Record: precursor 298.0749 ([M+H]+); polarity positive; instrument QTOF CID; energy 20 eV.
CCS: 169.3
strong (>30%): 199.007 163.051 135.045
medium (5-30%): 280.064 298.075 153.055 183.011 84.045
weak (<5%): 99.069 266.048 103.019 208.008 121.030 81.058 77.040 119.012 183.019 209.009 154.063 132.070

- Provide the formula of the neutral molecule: C13H15NO5S
- For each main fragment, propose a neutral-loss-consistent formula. 280.064 C13H14NO4S+, 199.007 C8H7O4S+, 183.011 C8H7O3S+, 135.045 C8H7O2+, 84.045 C4H6NO+
- In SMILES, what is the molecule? COC(=O)c1ccc(S(=O)(=O)CC(=O)NC2CC2)cc1
